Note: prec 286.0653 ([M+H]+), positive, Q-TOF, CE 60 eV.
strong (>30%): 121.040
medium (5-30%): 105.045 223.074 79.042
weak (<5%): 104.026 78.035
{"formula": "C14H11N3O2S", "smiles": "CS(=O)c1ccc(-c2nc(-c3ccncc3)no2)cc1"}
